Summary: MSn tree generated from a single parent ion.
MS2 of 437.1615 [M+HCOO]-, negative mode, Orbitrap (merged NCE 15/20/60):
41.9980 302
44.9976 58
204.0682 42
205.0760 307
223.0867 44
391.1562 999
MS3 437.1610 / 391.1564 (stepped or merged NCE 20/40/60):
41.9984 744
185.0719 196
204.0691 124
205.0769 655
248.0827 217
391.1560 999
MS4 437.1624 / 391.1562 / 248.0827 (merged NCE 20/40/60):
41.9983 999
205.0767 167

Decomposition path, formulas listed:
C26H21N4O3-, minus CH2O2 gives C25H19N4O-, minus C10H9N gives C15H10N3O-
1. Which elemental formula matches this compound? C25H20N4O
2. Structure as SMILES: c1ccncc1-c1cc(C(=O)NCCc2c[nH]c3ccccc23)c2ccccc2n1
